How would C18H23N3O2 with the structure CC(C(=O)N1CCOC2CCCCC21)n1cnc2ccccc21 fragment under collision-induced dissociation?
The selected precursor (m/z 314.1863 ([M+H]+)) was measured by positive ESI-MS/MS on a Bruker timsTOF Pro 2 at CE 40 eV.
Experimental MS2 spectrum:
strong (>30%): 70.0651 98.0965 140.1075 168.1389
medium (5-30%): 72.0444 81.0701 84.0807 88.0756 96.0809 112.1122 119.0607 142.1228 314.1860
weak (<5%): 72.0806 79.0541 99.0922 145.0769
CCS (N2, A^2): 176.3
